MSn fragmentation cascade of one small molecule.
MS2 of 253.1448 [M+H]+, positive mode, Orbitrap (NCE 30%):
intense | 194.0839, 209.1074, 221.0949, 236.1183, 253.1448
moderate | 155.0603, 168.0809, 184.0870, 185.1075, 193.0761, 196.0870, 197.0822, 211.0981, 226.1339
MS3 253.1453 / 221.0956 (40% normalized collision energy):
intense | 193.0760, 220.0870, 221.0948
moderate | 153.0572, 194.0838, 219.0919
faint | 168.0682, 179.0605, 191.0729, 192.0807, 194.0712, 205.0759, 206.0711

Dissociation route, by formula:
C15H17N4+, minus CH6N gives C14H11N3+
Which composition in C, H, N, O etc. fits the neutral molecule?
C15H16N4
Canonical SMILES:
CC1CCN(c2cccc(-n3cccn3)c2C#N)C1
